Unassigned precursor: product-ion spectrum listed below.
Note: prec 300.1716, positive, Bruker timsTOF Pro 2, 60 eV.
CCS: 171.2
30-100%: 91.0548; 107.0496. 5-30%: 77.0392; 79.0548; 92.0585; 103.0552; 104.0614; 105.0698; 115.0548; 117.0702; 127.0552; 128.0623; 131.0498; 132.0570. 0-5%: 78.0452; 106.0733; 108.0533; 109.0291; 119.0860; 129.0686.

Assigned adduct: [M+H]+. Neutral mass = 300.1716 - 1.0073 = 299.1643 Da.
Of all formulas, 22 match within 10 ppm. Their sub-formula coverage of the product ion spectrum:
C10H21N9S +0.9 ppm, 91%
C17H21N3O2 +3.2 ppm, 97%
C10H18FN9O +8.3 ppm, 93%
C12H19F2N7 -8.9 ppm, 93%
Fragment-based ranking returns C17H21N3O2; error = +3.2 ppm, RDBE = 9.
Interpretation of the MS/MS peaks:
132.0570 C7H6N3+, loss of C10H16O2
131.0498 C9H7O+, loss of C8H15N3O
128.0623 C10H8+, loss of C7H14N3O2
107.0496 C7H7O+, loss of C10H15N3O
103.0552 C8H7+, loss of C9H15N3O2
91.0548 C7H7+, loss of C10H15N3O2; benzyl/tropylium
77.0392 C6H5+, loss of C11H17N3O2; phenyl
Suggested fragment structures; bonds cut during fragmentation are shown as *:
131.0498 *c1ccccc1OC1CC1
107.0496 *Cc1ccccc1O*
91.0548 *Cc1ccccc1*
77.0392 *c1ccccc1*
Identified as 5-{1-[(2-cyclopropoxyphenyl)methyl]pyrrolidin-3-yl}-3-methyl-1,2,4-oxadiazole (C17H21N3O2); SMILES: Cc1noc(C2CCN(Cc3ccccc3OC3CC3)C2)n1
Stereo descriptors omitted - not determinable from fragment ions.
